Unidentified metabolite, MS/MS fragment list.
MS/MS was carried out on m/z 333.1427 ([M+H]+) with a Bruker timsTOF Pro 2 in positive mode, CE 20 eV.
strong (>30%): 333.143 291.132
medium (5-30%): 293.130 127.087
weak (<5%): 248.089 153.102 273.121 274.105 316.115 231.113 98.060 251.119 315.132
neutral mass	332.1348
precursor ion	C15H20F3N2O3+
fragments	293.130 C15H18FN2O3+, 291.132 C13H18F3N2O2+, 127.087 C6H11N2O+
formula	C15H19F3N2O3
rdbe	6
groups	lactam, alcohol, tertiary amine, benzene ring, trifluoromethyl
smiles	C(F)(F)(F)c1ccccc1OCC(O)CN1CCNC(=O)CC1
